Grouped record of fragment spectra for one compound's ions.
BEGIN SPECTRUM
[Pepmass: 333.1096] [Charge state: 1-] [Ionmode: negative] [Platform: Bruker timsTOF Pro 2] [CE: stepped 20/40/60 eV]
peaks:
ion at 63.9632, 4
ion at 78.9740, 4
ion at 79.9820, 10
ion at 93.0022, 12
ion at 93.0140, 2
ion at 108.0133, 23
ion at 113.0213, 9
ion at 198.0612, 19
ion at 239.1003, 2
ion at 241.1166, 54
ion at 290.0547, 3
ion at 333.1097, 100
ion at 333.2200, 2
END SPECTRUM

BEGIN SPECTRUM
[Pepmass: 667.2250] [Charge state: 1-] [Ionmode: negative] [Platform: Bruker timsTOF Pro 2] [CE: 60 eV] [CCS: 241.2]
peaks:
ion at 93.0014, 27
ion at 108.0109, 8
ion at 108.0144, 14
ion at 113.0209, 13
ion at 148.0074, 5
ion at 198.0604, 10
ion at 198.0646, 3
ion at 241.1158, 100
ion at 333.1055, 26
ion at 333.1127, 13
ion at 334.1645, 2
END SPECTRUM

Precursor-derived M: 334.1169 from 333.1096 as [M-H]-; 334.1161 from 667.2250 as [2M-H]-.
formula: C14H20F2N2O3S
fragments: from the [2M-H]- precursor, 241.1158 C12H15F2N2O-, 148.0074 C4H6NO3S-, 113.0209 C6H3F2-, 108.0144 C2H6NO2S-, 93.0014 C2H5O2S-
name: N-[1-(3,4-difluorophenyl)-2-methylpropyl]-2-ethanesulfonamidoacetamide
smiles: C(C)(C)C(NC(=O)CNS(=O)(=O)CC)c1ccc(F)c(F)c1
